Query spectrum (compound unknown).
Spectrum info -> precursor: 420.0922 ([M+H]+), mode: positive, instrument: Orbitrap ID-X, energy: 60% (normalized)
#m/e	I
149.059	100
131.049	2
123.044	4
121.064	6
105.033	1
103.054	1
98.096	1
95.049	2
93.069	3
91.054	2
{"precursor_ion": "C19H23BrN3O3+", "fragments": "149.059 C9H9O2+; 123.044 C7H7O2+; 121.064 C8H9O+", "diagnostic_ions": "91.054 = benzyl/tropylium", "formula": "C19H22BrN3O3", "smiles": "O(CC1CCCN(Cc2ccc3c(c2)OCCO3)C1)c1ncc(Br)cn1"}
